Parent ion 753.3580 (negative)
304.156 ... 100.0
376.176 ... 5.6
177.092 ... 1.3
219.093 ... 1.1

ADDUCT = [2M-H]-
FORMULA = C20H27NO6
GROUPS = carboxylic acid; amide; benzene ring
SMILES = O1CCCC1COc1ccc(C(=O)N(CCC(=O)O)C2CCOCC2)cc1
INSTRUMENT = Bruker timsTOF Pro 2
COLLISION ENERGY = 60 eV
CCS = 275.0
